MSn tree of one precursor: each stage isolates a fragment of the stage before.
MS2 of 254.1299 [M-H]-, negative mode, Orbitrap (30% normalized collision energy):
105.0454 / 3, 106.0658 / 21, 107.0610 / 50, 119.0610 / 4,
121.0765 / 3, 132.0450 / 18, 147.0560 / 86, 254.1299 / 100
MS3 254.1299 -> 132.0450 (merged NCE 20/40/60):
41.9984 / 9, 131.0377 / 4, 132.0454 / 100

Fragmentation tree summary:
C15H16N3O- -(C7H10N2)-> C8H6NO-
1. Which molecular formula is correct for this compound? C15H17N3O
2. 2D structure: C(C(=O)Nc1ccccc1C)n1ccnc1C1CC1
